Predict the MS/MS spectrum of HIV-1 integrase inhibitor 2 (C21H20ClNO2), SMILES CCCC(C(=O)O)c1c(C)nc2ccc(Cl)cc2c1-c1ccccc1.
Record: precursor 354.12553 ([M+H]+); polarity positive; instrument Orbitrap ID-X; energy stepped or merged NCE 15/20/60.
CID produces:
231.10429 4
251.04950 4
252.05731 3
253.06538 5
265.06532 26
266.07307 19
278.07349 9
280.08897 24
294.06815 3
296.04742 6
308.12047 18
310.06328 16
354.12526 100
